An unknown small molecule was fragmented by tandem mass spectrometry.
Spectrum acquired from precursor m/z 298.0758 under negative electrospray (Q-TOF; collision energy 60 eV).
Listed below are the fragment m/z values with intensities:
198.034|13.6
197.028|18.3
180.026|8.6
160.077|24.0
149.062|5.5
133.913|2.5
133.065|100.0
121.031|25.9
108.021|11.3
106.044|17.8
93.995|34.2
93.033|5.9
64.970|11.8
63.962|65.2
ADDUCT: [M-H]-
NEUTRAL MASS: 299.0827
PRECURSOR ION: C13H16NO5S-
FRAGMENTS: 197.028 C9H9O3S-; 133.065 C9H9O-; 93.033 C6H5O-; 64.970 HO2S-; 63.962 O2S-
FORMULA: C13H17NO5S
RDBE: 6
SMILES: CC1Cc2cc(S(=O)(=O)N(C)C(C)C(=O)O)ccc2O1
